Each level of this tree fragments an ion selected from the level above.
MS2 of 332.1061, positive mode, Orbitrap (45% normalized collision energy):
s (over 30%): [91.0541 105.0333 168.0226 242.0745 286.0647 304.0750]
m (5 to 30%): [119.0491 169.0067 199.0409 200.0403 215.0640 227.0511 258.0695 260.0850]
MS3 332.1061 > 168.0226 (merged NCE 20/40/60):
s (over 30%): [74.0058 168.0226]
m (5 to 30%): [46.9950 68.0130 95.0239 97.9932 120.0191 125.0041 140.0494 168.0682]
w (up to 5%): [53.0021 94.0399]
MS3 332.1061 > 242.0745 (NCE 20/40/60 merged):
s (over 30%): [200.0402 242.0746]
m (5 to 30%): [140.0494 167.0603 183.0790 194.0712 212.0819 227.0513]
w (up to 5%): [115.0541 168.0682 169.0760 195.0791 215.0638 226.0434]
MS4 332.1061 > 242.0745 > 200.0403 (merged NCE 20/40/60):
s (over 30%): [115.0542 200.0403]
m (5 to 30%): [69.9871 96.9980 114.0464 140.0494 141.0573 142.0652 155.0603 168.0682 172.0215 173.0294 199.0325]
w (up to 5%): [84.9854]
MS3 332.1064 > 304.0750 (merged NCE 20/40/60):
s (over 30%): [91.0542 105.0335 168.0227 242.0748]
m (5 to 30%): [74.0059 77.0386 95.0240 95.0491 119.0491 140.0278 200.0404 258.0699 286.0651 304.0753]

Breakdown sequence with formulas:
C16H18N3O3S+ -(C10H12O2)-> C6H6N3OS+
C16H18N3O3S+ -(C3H6O3)-> C13H12N3S+ -(C2H4N)-> C11H8N2S+
C16H18N3O3S+ -(C2H4)-> C14H14N3O3S+
1. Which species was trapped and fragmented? [M+H]+
2. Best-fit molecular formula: C16H17N3O3S
3. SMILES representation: CCOC(=O)c1cnc(SC)nc1NCC(=O)c1ccccc1
4. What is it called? ethyl 2-(methylsulfanyl)-4-[(2-oxo-2-phenylethyl)amino]-5-pyrimidinecarboxylate
